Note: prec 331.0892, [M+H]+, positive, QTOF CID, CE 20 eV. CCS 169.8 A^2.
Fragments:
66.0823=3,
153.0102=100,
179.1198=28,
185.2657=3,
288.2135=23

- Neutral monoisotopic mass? 330.0805
- Molecular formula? C14H19ClN2O3S
- Top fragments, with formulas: 153.0102 C8H6ClO+
- Rings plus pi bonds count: 6
- Known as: 1-(4-chloro-2-methylbenzoyl)-N-ethylpyrrolidine-3-sulfonamide
- In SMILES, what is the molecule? CCNS(=O)(=O)C1CCN(C(=O)c2ccc(Cl)cc2C)C1
